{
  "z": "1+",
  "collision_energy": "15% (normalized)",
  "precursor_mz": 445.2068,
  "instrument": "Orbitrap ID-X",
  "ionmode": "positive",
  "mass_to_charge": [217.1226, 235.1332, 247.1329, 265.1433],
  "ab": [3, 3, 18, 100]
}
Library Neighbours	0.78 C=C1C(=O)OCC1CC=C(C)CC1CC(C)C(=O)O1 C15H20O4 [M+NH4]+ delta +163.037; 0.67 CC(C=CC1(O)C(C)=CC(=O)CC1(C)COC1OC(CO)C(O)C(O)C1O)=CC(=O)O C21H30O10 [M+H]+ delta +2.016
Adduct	[M+H]+
Neutral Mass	444.1995
Formula	C21H32O10
Np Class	Terpenoids > Apocarotenoids
Smiles	CC(C=CC1(O)C2(C)COC1(C)CC(OC1OC(CO)C(O)C(O)C1O)C2)=CC(=O)O
